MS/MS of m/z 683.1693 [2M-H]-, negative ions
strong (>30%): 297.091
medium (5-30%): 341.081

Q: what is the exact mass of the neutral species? 342.0886. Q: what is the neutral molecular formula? C14H18N2O6S. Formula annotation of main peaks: 341.081 C14H17N2O6S-; 297.091 C13H17N2O4S-. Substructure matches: carboxylic acid, amide, phenol, sulfonamide, benzene ring, pyrrolidine. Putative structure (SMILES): C1CCN(S(=O)(=O)c2ccc(O)c(NC(=O)C(C)C(=O)O)c2)C1. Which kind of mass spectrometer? Bruker timsTOF Pro 2. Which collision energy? 20 eV. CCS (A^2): 241.1.
